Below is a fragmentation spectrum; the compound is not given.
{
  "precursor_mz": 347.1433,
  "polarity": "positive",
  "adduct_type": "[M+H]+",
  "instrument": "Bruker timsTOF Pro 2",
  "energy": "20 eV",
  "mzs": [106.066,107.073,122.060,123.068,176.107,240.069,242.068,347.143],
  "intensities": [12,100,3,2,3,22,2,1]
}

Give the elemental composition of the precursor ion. C18H23N2O3S+. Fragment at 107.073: C7H9N+. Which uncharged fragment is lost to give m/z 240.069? C7H9N. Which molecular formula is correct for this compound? C18H22N2O3S. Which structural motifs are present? amide; aniline nitrogen; sulfonamide; benzene ring. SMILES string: CN(c1ccccc1)S(=O)(=O)c1ccc(NC(=O)C(C)(C)C)cc1.
